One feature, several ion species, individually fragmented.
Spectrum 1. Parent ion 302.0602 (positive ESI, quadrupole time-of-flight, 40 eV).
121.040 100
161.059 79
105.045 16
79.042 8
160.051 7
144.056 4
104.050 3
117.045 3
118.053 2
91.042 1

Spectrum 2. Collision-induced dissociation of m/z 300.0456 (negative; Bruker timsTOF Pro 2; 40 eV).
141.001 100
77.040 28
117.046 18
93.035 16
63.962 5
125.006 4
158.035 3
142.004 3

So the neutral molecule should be 301.0529 from 302.0602 as [M+H]+; 301.0529 from 300.0456 as [M-H]-.
FORMULA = C14H11N3O3S
FRAGMENTS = from the [M+H]+ precursor, 160.051 C8H6N3O+; 144.056 C8H6N3+; 117.045 C7H5N2+; 79.042 C5H5N+
SMILES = O=S(=O)(Nc1cc(-c2cccnc2)on1)c1ccccc1
